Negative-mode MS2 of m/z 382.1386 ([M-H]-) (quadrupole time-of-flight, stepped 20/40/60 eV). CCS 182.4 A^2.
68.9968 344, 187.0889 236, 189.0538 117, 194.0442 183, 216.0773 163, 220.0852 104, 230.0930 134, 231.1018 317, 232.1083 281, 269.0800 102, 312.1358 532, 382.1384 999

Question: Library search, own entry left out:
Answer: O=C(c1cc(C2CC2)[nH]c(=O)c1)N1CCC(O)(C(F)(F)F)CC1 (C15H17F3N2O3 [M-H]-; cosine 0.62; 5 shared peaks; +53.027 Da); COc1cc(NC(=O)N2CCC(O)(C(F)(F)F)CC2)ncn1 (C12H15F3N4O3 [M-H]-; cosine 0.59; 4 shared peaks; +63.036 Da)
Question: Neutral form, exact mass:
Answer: 383.1457
Question: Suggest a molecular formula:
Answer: C18H20F3N3O3
Question: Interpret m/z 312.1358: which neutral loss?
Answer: CHF3
Question: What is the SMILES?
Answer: CC(C)C(NC(=O)C(F)(F)F)C(=O)N(Cc1cccnc1)Cc1ccco1
Question: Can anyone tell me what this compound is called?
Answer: (2S)-N-[(furan-2-yl)methyl]-3-methyl-N-[(pyridin-3-yl)methyl]-2-(2,2,2-trifluoroacetamido)butanamide
